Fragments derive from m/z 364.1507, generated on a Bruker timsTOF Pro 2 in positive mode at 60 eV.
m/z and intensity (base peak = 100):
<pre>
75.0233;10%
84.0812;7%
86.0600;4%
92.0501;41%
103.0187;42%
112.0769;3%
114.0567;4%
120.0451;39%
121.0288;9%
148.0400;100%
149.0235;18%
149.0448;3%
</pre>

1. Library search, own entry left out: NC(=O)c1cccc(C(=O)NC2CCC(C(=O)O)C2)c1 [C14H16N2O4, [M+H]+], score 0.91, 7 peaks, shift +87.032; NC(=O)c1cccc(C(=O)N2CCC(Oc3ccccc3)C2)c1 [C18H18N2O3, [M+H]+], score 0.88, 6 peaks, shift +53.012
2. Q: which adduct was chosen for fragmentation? [M+H]+
3. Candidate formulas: C17H21N3O6 (+1.1 ppm), C16H26ClNO6 (-4.0 ppm), C16H16F3N7 (+4.1 ppm), C16H30NO2PS2 (-5.9 ppm); 81 CHNOPSFCl formulas within 10 ppm
4. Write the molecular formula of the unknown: C17H21N3O6
5. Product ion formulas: 148.0400 C8H6NO2+; 121.0288 C7H5O2+; 120.0451 C7H6NO+; 103.0187 C7H3O+; 92.0501 C6H6N+; 86.0600 C4H8NO+; 84.0812 C5H10N+; 75.0233 C6H3+
6. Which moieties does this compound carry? carboxylic acid, amide, benzene ring, morpholine
7. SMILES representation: CC(=O)N(CC(=O)O)CC1CN(C(=O)c2cccc(C(N)=O)c2)CCO1
